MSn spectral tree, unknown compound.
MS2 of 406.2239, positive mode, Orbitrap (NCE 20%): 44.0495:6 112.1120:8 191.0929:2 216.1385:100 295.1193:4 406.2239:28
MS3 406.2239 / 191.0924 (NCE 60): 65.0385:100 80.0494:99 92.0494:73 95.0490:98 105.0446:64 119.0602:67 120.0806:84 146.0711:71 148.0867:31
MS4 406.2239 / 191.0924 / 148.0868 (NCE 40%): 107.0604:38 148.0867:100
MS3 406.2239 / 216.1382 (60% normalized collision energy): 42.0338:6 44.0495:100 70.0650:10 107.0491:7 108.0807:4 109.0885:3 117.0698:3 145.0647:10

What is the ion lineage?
C23H28N5O2+, minus C14H17NO gives C9H11N4O+, minus CHNO gives C8H10N3+
C23H28N5O2+, minus C9H10N4O gives C14H18NO+
ADDUCT: [M+H]+
FORMULA: C23H27N5O2
SMILES: Cc1cc(C(=O)NC2CC3(CCN(C)CC3)Oc3ccccc32)c2c(C)[nH]nc2n1
